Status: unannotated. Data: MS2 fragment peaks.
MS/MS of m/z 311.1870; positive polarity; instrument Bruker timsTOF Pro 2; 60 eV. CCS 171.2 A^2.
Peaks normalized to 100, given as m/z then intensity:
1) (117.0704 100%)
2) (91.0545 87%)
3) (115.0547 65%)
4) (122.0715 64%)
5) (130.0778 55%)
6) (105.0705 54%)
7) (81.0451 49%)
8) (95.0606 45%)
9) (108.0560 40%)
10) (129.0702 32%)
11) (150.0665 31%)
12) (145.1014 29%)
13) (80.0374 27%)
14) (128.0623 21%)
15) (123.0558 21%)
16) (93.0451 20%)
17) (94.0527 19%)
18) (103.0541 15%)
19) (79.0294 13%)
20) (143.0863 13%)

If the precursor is [M+H]+, then M = 311.1870 - 1.0073 = 310.1797 Da.
Accurate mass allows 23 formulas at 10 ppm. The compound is C18H22N4O (+1.2 ppm, 10 rings plus double bonds).
Peak-by-peak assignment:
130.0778 C10H10+, loss of C8H13N4O
122.0715 C6H8N3+, loss of C12H15NO
117.0704 C9H9+, loss of C9H14N4O
115.0547 C9H7+, loss of C9H16N4O
108.0560 C5H6N3+, loss of C13H17NO
105.0705 C8H9+, loss of C10H14N4O
95.0606 C5H7N2+, loss of C13H16N2O
91.0545 C7H7+, loss of C11H16N4O; benzyl/tropylium
81.0451 C4H5N2+, loss of C14H18N2O
Product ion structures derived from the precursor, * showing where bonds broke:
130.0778 *CCCCc1ccccc1*
122.0715 *CN(C)c1cnccn1
117.0704 *CCCc1ccccc1*
115.0547 *CCCc1ccccc1*
Hit: 2-[methyl(pyrazin-2-yl)amino]-N-{6,7,8,9-tetrahydro-5H-benzo[7]annulen-5-yl}acetamide, C18H22N4O, c1cccc2c1C(NC(=O)CN(C)c1cnccn1)CCCC2
